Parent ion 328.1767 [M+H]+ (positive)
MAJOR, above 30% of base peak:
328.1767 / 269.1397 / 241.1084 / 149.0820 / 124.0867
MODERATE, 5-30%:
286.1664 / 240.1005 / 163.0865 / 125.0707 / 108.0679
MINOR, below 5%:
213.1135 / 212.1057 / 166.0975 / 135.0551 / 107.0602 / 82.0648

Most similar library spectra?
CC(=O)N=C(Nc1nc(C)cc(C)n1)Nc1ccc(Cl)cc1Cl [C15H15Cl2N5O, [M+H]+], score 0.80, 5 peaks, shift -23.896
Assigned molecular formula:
C17H21N5O2
Precursor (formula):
C17H22N5O2+
Functional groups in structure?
aniline nitrogen; guanidine; benzene ring; pyrimidine
SMILES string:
CCOc1ccc(NC(=NC(C)=O)Nc2nc(C)cc(C)n2)cc1
Which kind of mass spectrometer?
Orbitrap ID-X
Which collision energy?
NCE 20/30/60 merged
